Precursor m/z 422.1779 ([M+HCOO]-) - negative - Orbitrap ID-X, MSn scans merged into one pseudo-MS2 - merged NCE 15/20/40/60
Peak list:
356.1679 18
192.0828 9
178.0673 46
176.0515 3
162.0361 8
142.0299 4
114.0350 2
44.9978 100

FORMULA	C21H25F2NO3
FRAGMENTS	192.0828 C11H11FNO-, 178.0673 C10H9FNO-, 162.0361 C9H5FNO-, 142.0299 C9H4NO-
SMILES	CC(C)Oc1ccc(C(O)CNC(=O)CC(C)c2ccc(F)cc2F)cc1
